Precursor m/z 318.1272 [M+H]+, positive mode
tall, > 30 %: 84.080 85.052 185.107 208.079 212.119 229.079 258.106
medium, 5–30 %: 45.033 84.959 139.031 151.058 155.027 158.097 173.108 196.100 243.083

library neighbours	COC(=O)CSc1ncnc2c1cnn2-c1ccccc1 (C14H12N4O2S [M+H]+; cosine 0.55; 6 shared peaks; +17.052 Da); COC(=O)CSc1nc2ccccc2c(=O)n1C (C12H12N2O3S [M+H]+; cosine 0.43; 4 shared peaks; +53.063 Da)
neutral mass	317.1198
formula	C16H19N3O2S
fragments	258.106 C14H16N3S+; 229.079 C13H13N2S+; 185.107 C12H13N2+
smiles	COCC(=O)Nc1c2c(nn1-c1ccc(C)cc1C)CSC2
instrument	Orbitrap ID-X
collision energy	NCE 45%
